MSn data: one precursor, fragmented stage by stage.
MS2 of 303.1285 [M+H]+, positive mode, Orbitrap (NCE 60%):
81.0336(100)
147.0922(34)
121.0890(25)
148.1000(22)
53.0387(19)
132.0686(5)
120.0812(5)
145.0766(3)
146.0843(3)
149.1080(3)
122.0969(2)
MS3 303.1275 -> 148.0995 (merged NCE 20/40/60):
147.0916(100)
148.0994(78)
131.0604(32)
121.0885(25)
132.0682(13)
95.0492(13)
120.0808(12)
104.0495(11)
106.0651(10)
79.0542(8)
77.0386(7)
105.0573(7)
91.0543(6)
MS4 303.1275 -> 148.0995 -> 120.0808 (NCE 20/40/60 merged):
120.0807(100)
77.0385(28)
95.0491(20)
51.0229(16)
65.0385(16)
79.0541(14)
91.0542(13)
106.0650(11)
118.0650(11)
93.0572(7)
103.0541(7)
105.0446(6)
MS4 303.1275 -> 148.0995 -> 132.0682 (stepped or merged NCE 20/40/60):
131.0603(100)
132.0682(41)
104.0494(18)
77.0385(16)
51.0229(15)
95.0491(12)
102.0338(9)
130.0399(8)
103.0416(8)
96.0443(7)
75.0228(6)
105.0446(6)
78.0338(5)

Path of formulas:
C15H19N4OS+ -(C6H7N2OS)-> C9H12N2+ -(CH2N)-> C8H10N+
C15H19N4OS+ -(C6H7N2OS)-> C9H12N2+ -(CH4)-> C8H8N2+
1. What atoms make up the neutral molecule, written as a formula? C15H18N4OS
2. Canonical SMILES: CN(C)c1ccc(C=NNC(=S)NCc2ccco2)cc1
